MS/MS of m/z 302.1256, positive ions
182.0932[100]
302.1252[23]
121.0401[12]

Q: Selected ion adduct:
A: [M+H]+
Q: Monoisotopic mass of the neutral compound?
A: 301.1175
Q: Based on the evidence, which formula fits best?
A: C14H15N5O3
Q: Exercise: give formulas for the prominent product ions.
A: 182.0932 C8H12N3O2+, 121.0401 C6H5N2O+
Q: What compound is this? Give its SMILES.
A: COC(=O)C1CCc2nnc(C(=O)Nc3ccccn3)n2C1
Q: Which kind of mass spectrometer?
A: Bruker timsTOF Pro 2
Q: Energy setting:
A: 20 eV
Q: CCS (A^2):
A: 167.3
